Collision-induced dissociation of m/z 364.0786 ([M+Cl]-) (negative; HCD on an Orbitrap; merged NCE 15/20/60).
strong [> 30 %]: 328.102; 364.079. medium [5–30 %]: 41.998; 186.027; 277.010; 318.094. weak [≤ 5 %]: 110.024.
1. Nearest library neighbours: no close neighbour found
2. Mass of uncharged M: 329.1100
3. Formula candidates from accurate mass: C13H22F3NOS2 (-0.9 ppm), C13H14F3N5O2 (-2.3 ppm), C10H15N7O6 (+2.5 ppm), C9H20ClN5O6 (-3.1 ppm), C14H18F2N3O2P (-3.9 ppm); 25 CHNOPSFCl formulas within 5 ppm
4. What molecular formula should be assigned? C13H14F3N5O2
5. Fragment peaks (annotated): 328.102 C13H13F3N5O2-; 41.998 CNO-
6. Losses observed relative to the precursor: ClH (hydrogen chloride) to 328.102
7. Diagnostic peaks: 41.998 = cyanate
8. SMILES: O=C(NCc1nnc2cc(C(F)(F)F)ccn12)N1CCOCC1
